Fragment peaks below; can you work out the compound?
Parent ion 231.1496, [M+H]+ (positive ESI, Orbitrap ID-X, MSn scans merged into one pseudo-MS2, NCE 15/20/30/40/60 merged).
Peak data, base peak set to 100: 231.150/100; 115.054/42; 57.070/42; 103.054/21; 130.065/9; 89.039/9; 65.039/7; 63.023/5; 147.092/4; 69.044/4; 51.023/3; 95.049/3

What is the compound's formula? C14H18N2O
Annotated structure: CC(C)(C)C(=O)N1N=CCC1c1ccccc1
